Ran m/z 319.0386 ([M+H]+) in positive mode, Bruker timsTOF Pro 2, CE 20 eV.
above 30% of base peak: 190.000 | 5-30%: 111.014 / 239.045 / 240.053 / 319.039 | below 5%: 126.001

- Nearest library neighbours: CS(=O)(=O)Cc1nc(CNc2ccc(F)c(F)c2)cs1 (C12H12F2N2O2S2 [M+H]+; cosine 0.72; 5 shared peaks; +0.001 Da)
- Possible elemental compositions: C10H6F4N6S (+0.8 ppm), C12H12F2N2O2S2 (+1.6 ppm), C10H17F2O3PS2 (-3.6 ppm), C7H13ClFN4O5P (+5.4 ppm), C7H10F3N4O5P (-8.7 ppm); 92 CHNOPSFCl formulas within 10 ppm
- Elemental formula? C12H12F2N2O2S2
- Determine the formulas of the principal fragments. 240.053 C11H10F2N2S+; 239.045 C11H9F2N2S+; 190.000 C6H8NO2S2+; 111.014 C5H5NS+
- How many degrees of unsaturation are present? 7
- Which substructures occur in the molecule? sulfone; aniline nitrogen; benzene ring; thiazole; aryl fluoride
- Give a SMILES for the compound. Fc1cccc(F)c1NCc1csc(CS(C)(=O)=O)n1
- What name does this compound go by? 2,6-difluoro-N-{[2-(methanesulfonylmethyl)-1,3-thiazol-4-yl]methyl}aniline
